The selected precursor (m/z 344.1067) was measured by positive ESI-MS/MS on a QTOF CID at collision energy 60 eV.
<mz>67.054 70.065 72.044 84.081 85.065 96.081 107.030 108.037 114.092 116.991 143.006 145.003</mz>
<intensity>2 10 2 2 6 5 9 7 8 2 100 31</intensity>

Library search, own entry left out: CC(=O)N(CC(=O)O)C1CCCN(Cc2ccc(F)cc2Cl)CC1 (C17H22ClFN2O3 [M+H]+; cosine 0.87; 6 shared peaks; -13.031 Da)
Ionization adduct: [M+H]+
Formula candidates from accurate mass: C16H19ClFNO4 (+2.2 ppm), C10H22N3O6PS (+8.0 ppm), C13H18F4NO3P (+9.9 ppm); 76 CHNOPSFCl formulas within 10 ppm
Which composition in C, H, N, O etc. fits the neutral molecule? C16H19ClFNO4
Rings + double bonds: 7
Structural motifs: carboxylic acid; amide; benzene ring; aryl fluoride; aryl chloride
SMILES: O=C(O)CCN(CC1CCCO1)C(=O)Cc1c(F)cccc1Cl
